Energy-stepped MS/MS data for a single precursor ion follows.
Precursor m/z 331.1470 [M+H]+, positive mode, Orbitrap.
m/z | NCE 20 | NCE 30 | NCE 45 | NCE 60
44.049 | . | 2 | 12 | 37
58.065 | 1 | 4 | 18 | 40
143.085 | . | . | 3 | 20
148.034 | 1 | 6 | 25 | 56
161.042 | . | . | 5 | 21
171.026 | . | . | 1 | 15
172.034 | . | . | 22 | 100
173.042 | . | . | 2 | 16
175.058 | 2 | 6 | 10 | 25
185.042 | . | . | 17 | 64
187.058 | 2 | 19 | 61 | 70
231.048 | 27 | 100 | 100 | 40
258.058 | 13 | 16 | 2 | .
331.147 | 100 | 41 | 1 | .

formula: C18H22N2O2S
smiles: CCOC(=O)C(C#N)(CCN(C)C)c1csc2ccc(C)cc12
